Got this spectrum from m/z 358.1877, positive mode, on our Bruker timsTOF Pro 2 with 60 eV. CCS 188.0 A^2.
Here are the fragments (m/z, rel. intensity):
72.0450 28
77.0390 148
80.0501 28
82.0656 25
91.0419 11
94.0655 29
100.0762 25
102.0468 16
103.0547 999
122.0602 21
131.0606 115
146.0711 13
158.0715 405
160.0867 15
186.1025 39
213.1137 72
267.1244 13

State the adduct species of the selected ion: [M+H]+. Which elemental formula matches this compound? C18H23N5O3. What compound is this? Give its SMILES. CN(C)C(=O)C1CCC(C(=O)O)N(Cc2ncn(-c3ccccc3)n2)C1.
